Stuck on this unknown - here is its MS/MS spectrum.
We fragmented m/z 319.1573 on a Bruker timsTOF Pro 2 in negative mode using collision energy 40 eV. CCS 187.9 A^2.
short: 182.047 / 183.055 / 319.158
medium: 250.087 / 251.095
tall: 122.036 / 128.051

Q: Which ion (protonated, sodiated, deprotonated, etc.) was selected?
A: [M-H]-
Q: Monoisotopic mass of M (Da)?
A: 320.1637
Q: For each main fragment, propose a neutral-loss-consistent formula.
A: 251.095 C14H11N4O-, 250.087 C14H10N4O-, 128.051 C9H6N-, 122.036 C5H4N3O-
Q: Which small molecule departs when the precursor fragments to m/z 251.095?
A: C5H8
Q: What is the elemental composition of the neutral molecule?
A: C19H20N4O
Q: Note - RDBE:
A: 12
Q: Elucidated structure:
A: Cc1c(NC(=O)c2cnc3ccccc3c2)cnn1C1CCCC1
